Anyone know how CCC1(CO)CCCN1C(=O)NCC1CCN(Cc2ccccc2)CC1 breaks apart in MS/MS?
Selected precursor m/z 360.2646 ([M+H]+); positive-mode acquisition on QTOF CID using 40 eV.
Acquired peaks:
# m/z (Th),Rel. Int. (%),label
91.0547,60,C7H7+
95.0859,7,C7H11+
113.0966,10,C7H13O+
128.1076,7,C7H14NO+
130.1232,9,C7H16NO+
156.1024,13,C8H14NO2+
188.1442,28,C13H18N+
231.1503,100,C14H19N2O+
Collision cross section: 187.5
